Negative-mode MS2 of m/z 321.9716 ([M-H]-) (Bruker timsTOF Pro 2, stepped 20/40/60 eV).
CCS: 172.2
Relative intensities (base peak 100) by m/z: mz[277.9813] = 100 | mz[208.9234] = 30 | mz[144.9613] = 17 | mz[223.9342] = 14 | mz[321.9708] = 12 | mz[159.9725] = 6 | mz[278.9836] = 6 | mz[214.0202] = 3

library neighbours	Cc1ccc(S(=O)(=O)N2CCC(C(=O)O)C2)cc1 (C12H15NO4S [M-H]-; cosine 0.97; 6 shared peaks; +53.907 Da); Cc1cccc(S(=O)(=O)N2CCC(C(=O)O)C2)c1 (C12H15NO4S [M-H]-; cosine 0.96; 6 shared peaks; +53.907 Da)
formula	C11H11Cl2NO4S
fragments	277.9813 C10H10Cl2NO2S-; 208.9234 C6H3Cl2O2S-; 144.9613 C6H3Cl2-
neutral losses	CO2 (carbon dioxide) to 277.9813
smiles	O=S(=O)(c1cc(Cl)cc(Cl)c1)N1CCC(C(=O)O)C1
